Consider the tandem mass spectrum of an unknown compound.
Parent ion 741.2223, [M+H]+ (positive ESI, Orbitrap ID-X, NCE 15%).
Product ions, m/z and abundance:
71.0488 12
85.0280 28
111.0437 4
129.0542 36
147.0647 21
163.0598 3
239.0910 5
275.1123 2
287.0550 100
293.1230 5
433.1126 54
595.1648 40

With [M+H]+ as the ion type, we get M = 741.2223 - 1.0073 = 740.2150.
Q: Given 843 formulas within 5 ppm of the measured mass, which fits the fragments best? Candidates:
C34H41FO15S 0.0 ppm, 100%
C30H32N10O13 0.0 ppm, 100%
C33H40O19 -1.8 ppm, 100%
Parsimony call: C33H40O19 (-1.8 ppm, RDBE 14) beats C30H32N10O13, which covers the fragments equally but needs more heteroatom kinds.
Product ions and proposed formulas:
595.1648 C27H31O15+, loss of an anhydro-deoxyhexose (C6H10O4)
433.1126 C21H21O10+, loss of C12H20O9
293.1230 C12H21O8+, loss of C21H20O11
287.0550 C15H11O6+, loss of C18H30O13
147.0647 C6H11O4+, loss of C27H30O15
129.0542 C6H9O3+, loss of C27H32O16
111.0437 C6H7O2+, loss of C27H34O17
85.0280 C4H5O2+, loss of C29H36O17
71.0488 C4H7O+, loss of C29H34O18
Name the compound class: Flavonoids
This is Grosvenorine (C33H40O19): CC1OC(Oc2c(-c3ccc(O)cc3)oc3cc(OC4OC(C)C(O)C(O)C4OC4OC(CO)C(O)C(O)C4O)cc(O)c3c2=O)C(O)C(O)C1O
